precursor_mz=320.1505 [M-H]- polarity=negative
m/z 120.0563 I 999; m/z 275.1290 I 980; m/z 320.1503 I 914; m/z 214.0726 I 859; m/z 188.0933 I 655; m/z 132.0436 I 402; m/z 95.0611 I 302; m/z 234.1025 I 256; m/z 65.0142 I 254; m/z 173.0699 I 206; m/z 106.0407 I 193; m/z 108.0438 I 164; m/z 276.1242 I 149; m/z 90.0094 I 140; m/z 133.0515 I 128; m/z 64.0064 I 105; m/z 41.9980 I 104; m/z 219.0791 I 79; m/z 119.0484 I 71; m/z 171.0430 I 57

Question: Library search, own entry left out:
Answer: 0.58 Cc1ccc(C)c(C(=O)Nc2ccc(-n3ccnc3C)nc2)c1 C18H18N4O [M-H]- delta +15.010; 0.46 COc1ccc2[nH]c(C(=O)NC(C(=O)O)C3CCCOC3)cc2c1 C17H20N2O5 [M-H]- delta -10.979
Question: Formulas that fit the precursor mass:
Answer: C18H27NS2 (-2.2 ppm), C14H24FNO6 (-3.1 ppm), C10H20F5N5O (-3.2 ppm), C18H19N5O (-3.7 ppm); 13 CHNOPSFCl formulas within 5 ppm
Question: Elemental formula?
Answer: C18H19N5O
Question: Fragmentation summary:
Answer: 276.1242 C16H14N5-; 214.0726 C10H8N5O-; 188.0933 C9H10N5-; 173.0699 C8H7N5-; 106.0407 C5H4N3-; 95.0611 C5H7N2-; 90.0094 C4N3-; 41.9980 CNO-
Question: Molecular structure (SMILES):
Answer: Cc1ccc(C)c(C(=O)Nc2cnc(-n3nc(C)cc3C)nc2)c1
Question: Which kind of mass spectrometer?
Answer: Orbitrap ID-X, MSn scans merged into one pseudo-MS2
Question: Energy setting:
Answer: stepped or merged NCE 20/40/45/60
